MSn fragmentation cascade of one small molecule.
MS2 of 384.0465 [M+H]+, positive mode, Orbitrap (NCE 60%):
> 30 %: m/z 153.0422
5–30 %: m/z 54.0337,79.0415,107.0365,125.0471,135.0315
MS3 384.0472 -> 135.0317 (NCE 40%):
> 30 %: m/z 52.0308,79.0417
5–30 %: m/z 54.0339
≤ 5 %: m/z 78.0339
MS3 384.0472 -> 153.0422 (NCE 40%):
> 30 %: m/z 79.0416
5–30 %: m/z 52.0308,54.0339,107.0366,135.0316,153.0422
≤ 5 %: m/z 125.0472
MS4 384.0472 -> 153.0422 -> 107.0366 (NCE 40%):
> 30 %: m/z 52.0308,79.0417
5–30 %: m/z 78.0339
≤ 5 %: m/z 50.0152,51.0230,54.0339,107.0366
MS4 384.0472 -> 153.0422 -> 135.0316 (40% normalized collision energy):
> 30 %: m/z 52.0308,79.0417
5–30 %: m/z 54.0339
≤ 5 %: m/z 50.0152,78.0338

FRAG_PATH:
C15H9F7NO3+ -(C8H4F7O)-> C7H5NO2+
C15H9F7NO3+ -(C8H2F7)-> C7H7NO3+ -(CH2O2)-> C6H5NO+
C15H9F7NO3+ -(C8H2F7)-> C7H7NO3+ -(H2O)-> C7H5NO2+
formula: C15H8F7NO3
name: Nelonemdaz
smiles: O=C(O)c1cc(NCc2c(F)c(F)c(C(F)(F)F)c(F)c2F)ccc1O
